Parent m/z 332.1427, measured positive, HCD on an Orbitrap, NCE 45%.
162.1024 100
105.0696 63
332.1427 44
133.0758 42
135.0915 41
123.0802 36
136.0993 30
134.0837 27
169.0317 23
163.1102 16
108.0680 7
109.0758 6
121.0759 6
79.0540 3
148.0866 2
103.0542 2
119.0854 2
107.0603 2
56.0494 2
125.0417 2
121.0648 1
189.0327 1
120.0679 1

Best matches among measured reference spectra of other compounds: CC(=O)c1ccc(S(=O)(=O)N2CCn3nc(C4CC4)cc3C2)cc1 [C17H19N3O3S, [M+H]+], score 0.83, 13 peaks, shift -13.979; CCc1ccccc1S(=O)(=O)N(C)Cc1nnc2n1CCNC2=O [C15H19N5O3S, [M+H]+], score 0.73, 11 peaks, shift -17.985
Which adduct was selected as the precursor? [M+H]+
Which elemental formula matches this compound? C17H21N3O2S
Write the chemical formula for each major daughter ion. 169.0317 C8H9O2S+, 163.1102 C9H13N3+, 162.1024 C9H12N3+, 136.0993 C8H12N2+, 135.0915 C8H11N2+, 134.0837 C8H10N2+, 133.0758 C8H9N2+, 105.0696 C8H9+
Detected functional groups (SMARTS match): sulfonamide; benzene ring; pyrazole
Elucidated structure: Cc1ccc(C)c(S(=O)(=O)N2CCn3nc4c(c3C2)CCC4)c1
